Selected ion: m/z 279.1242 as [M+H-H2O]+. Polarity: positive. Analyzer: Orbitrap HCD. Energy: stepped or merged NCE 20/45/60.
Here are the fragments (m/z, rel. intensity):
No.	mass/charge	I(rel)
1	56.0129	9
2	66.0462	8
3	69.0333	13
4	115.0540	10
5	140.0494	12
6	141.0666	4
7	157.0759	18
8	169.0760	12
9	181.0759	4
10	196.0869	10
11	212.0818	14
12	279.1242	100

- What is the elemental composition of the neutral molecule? C16H16N4O2
- Top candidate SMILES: OC(c1ccccc1)c1cnn(Cc2noc(C3CC3)n2)c1
